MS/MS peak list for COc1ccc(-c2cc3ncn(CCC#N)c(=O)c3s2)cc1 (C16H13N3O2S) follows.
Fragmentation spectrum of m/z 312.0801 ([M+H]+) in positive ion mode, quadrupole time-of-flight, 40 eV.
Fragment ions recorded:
strong (>30%): 216.037 [C11H8N2OS+] 244.031 [C12H8N2O2S+] 259.055 [C13H11N2O2S+]
medium (5-30%): 160.076 177.038 232.043 245.041 269.062 297.057 [C15H11N3O2S+] 312.081 [C16H14N3O2S+]
weak (<5%): 145.062 170.060 204.049 217.020 231.035 241.044 [C13H9N2OS+] 242.028 [C13H8NO2S+] 243.059 [C13H11N2OS+] 258.046 [C13H10N2O2S+] 272.062 [C14H12N2O2S+]
